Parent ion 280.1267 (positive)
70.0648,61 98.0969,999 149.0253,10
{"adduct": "[M+H]+", "neutral_mass": "279.1183", "candidate_formulas": "C16H19ClFN (+1.5 ppm), C14H15F2N3O (+4.0 ppm), C8H17F4N3O3 (-4.2 ppm); 19 CHNOPSFCl formulas within 10 ppm", "formula": "C14H15F2N3O", "fragments": "98.0969 C6H12N+, 70.0648 C4H8N+", "rdbe": "8", "groups": "tertiary amine, benzene ring, piperidine, aryl fluoride", "smiles": "o1nc(-c2ccc(F)c(F)c2)nc1C1CCCCN1C", "instrument": "Bruker timsTOF Pro 2", "collision_energy": "40 eV", "ccs": "166.8"}
